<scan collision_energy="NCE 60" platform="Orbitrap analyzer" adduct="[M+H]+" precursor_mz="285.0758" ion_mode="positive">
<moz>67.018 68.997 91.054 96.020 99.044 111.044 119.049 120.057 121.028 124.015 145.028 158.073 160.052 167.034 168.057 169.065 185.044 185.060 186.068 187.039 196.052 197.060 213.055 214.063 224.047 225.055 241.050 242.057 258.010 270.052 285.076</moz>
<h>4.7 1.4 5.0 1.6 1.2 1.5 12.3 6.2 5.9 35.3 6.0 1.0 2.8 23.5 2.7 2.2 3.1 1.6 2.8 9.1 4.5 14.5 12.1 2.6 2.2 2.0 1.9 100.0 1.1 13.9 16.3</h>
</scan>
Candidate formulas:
C16H12O5 (+0.2 ppm), C14H14F2O2S (+0.9 ppm), C11H21ClO2S2 (+4.8 ppm), C17H13FOS (+5.0 ppm); 23 CHNOPSFCl formulas within 5 ppm
Proposed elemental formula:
C16H12O5
Q: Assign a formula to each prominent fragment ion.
270.052 C15H10O5+; 242.057 C14H10O4+; 145.028 C9H5O2+; 119.049 C8H7O+
From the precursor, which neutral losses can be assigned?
CH3 (a methyl radical) to 270.052
Compound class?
O-methylated flavonoids
To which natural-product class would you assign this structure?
Shikimates and Phenylpropanoids > Flavonoids
What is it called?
Genkwanin
Output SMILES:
COc1cc(O)c2c(=O)cc(-c3ccc(O)cc3)oc2c1
Source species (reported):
Salvia rosmarinus, Daphne genkwa and others
